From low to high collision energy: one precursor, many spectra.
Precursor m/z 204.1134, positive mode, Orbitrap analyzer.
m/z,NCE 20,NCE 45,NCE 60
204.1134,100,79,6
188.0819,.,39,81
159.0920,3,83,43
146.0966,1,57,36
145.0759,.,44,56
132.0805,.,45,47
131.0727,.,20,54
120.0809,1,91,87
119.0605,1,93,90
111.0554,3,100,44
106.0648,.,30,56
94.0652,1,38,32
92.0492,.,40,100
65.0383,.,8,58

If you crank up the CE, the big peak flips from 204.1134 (C11H14N3O+) to 92.0492 (C6H6N+).
Ion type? [M+H]+
Major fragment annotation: 188.0819 C10H10N3O+, 159.0920 C10H11N2+, 146.0966 C10H12N+, 145.0759 C9H9N2+, 132.0805 C9H10N+, 131.0727 C9H9N+, 119.0605 C7H7N2+, 111.0554 C5H7N2O+
Anyone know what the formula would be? C11H13N3O
SMILES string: CC1CC(=O)NN=C1c1ccc(N)cc1
